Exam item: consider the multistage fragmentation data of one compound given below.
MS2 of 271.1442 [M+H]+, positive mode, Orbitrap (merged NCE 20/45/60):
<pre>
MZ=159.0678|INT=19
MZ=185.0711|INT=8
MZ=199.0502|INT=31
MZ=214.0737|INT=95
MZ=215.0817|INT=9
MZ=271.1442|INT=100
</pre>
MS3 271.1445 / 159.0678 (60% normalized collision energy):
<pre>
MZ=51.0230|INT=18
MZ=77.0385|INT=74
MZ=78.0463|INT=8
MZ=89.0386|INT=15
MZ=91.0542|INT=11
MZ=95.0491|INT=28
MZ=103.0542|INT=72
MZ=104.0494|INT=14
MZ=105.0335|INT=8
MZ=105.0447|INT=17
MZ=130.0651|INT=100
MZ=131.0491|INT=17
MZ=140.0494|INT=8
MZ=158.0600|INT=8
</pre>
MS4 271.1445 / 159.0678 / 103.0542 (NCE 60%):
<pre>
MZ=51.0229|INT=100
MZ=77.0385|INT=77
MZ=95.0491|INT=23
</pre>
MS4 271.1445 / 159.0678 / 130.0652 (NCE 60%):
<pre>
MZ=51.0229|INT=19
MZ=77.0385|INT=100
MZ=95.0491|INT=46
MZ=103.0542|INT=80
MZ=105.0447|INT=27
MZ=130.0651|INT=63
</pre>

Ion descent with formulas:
C16H19N2O2+, minus C6H10NO gives C10H9NO+, minus CHO gives C9H8N+
{"formula": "C16H18N2O2", "name": "Quinolactacin A", "smiles": "CCC(C)C1NC(=O)c2c1n(C)c1ccccc1c2=O", "reported_from": "Penicillium citrinum, Penicillium spathulatum"}
